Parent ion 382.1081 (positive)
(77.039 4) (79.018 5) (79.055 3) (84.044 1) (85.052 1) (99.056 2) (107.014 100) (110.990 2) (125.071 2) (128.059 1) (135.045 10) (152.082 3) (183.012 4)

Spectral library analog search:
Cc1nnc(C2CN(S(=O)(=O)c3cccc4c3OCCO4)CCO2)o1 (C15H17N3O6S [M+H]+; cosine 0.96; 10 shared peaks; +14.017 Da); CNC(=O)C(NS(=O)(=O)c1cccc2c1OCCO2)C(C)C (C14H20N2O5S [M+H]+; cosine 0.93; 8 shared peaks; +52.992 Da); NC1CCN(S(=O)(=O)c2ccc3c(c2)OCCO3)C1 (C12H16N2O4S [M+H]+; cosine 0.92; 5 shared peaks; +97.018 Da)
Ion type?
[M+H]+
Monoisotopic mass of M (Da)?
381.0995
Candidate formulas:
C16H19N3O6S (+3.6 ppm), C22H14F3NO2 (+8.3 ppm), C20H11N7O2 (+8.9 ppm), C18H20FNO5S (-10.0 ppm); 139 CHNOPSFCl formulas within 10 ppm
Formula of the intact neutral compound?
C16H19N3O6S
Deduced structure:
C1COC(c2nnc(CC)o2)CN1S(=O)(=O)c1cccc2c1OCCO2
Which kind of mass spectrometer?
Bruker timsTOF Pro 2
Which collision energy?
60 eV
CCS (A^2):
182.8
